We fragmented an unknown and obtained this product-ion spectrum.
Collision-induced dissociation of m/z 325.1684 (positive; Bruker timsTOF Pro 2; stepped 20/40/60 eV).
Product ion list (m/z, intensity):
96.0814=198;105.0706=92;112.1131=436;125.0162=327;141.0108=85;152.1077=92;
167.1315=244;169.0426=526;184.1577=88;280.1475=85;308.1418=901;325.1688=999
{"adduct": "[M+H]+", "formula": "C17H25ClN2O2", "smiles": "Cc1cc(Cl)ccc1OC(C)C(=O)N1CCCC(C(C)N)C1", "name": "1-[3-(1-aminoethyl)piperidin-1-yl]-2-(4-chloro-2-methylphenoxy)propan-1-one"}
